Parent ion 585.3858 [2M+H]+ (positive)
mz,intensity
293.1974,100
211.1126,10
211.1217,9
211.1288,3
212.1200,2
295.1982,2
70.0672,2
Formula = C15H24N4O2
Smiles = O=C(COC1CCCCC1)Nc1ccn(C2CCNC2)n1
Instrument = Bruker timsTOF Pro 2
Collision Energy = 40 eV
Ccs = 265.8
